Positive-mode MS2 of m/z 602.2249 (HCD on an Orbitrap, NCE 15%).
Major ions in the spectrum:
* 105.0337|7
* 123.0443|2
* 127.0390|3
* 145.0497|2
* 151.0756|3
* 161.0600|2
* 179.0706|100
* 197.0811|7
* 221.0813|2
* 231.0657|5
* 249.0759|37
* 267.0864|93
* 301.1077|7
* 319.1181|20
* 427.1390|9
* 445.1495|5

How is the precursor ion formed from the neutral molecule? [M+NH4]+. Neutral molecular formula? C30H32O12. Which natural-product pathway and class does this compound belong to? Terpenoids > Monoterpenoids > Pinane monoterpenoids. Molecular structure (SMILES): CC12CC3(O)OC(O1)C1(COC(=O)c4ccccc4)C3CC21OC1OC(COC(=O)c2ccccc2)C(O)C(O)C1O. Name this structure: Benzoylpaeoniflorin.
